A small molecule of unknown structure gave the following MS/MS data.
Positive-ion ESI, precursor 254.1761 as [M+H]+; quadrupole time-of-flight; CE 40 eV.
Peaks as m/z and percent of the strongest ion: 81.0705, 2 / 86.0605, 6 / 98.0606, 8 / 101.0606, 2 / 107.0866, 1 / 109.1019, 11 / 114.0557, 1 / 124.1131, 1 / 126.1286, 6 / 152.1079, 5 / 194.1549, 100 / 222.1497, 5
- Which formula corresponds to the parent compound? C14H23NO3
- Predicted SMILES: COC(=O)CCCC(=O)N1CCC2(CCCC2)C1
